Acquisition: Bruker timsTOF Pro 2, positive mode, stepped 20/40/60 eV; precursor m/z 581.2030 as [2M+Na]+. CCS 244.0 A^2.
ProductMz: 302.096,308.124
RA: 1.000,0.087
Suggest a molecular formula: C15H15F2NO2.
